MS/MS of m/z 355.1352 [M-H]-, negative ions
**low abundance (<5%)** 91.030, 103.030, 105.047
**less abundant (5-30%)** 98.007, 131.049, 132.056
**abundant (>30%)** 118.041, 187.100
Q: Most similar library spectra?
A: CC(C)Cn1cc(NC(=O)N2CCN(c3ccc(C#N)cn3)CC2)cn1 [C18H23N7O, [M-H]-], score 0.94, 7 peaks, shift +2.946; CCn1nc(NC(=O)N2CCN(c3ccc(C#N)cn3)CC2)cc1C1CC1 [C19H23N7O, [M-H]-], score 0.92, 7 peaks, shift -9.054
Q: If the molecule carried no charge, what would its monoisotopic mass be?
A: 356.1419
Q: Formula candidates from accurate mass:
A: C17H20N6OS (+1.5 ppm), C14H27ClFN2O3P (-2.0 ppm), C13H25FN2O6S (+2.1 ppm), C12H15F3N10 (-2.4 ppm); 77 CHNOPSFCl formulas within 10 ppm
Q: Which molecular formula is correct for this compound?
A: C17H20N6OS
Q: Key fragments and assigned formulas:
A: 187.100 C10H11N4-; 118.041 C6H4N3-; 98.007 C4H4NS-
Q: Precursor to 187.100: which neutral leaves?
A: C7H8N2OS
Q: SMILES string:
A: C1CN(c2ccc(C#N)cn2)CCN1C(=O)NC(C)c1nc(C)cs1
Q: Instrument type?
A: Bruker timsTOF Pro 2
Q: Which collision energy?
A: 40 eV
Q: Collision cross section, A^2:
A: 193.0
